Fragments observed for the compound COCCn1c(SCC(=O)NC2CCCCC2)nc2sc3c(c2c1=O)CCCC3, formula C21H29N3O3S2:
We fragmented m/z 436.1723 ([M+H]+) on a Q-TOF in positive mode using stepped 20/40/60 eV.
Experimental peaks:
S, > 30 % | 192.0485 337.0682
M, 5–30 % | 220.0430 279.0258 339.0647 436.1726
W, ≤ 5 % | 194.0456 251.0309 265.0464 404.1459
